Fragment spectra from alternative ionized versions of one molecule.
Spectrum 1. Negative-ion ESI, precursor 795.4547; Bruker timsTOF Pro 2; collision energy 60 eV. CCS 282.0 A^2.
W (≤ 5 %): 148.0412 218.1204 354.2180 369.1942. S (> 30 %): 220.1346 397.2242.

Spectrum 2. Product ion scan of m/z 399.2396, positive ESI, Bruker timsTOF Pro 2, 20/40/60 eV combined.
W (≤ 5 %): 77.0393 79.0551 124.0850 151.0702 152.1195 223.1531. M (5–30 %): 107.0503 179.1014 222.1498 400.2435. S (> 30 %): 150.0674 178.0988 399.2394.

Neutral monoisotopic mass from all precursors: 398.2310 from 795.4547 as [2M-H]-; 398.2323 from 399.2396 as [M+H]+.
1. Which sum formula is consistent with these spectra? C22H30N4O3
2. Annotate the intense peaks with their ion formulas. from the [2M-H]- precursor, 397.2242 C22H29N4O3-, 369.1942 C20H25N4O3-, 354.2180 C21H28N3O2-, 220.1346 C13H18NO2-, 148.0412 C8H6NO2-
3. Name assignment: 3-(3-cyclobutyl-1-methyl-1H-pyrazol-5-yl)-1-(4-hydroxycyclohexyl)-1-[(3-hydroxyphenyl)methyl]urea
4. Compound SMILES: C1CCC1c1cc(NC(=O)N(Cc2cccc(O)c2)C2CCC(O)CC2)n(C)n1
